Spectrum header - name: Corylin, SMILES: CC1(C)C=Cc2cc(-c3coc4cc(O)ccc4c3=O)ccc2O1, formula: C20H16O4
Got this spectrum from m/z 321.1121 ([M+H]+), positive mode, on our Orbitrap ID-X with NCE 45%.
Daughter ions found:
(119.0489, 2.4) (137.0230, 100.0)
(171.0806, 3.1) (172.0880, 3.6)
(183.0802, 3.9) (211.0755, 7.4)
(223.0748, 2.5) (251.0704, 2.7)
(265.1224, 2.6) (267.0652, 3.3)
(279.0657, 13.5) (303.1021, 6.4)
(305.0808, 3.1) (306.0890, 5.4)
(321.1125, 18.7)
